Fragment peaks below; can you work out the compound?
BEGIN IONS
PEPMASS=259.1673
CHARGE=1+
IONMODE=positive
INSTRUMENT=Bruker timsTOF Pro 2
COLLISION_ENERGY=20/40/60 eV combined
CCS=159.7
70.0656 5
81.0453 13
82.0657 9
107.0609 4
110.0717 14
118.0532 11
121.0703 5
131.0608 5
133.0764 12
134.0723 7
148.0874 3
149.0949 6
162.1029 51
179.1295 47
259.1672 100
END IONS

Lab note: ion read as [M+H]+, so M = 259.1673 - 1.0073 = 258.1600 Da.
How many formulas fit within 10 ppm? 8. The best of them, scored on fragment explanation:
C10H19FN6O -1.6 ppm, 60%
C13H18N6 +2.8 ppm, 97%
C12H23ClN4 -4.3 ppm, 21%
C7H20F2N6O2 -6.0 ppm, 3%
C12H22N2O4 +8.0 ppm, 14%
Since C13H18N6 explains more fragment intensity than any rival, it was chosen (+2.8 ppm, RDBE 8).
The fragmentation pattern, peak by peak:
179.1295 C9H15N4+, loss of C4H4N2
162.1029 C9H12N3+, loss of C4H7N3
133.0764 C8H9N2+, loss of C5H10N4
118.0532 C7H6N2+, loss of C6H13N4
110.0717 C5H8N3+, loss of C8H11N3
82.0657 C5H8N+, loss of C8H11N5
81.0453 C4H5N2+, loss of C9H14N4
Interpreted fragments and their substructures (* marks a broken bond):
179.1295 *C1CCCN1Cc1n[nH]c(CC)n1
162.1029 *CN1CCCC1c1ncccn1
133.0764 *CCCC(*)c1ncccn1
118.0532 *CCC(*)c1ncccn1
Identity: 2-{1-[(5-ethyl-1H-1,2,4-triazol-3-yl)methyl]pyrrolidin-2-yl}pyrimidine, C13H18N6, structure CCc1nc(CN2CCCC2c2ncccn2)n[nH]1.
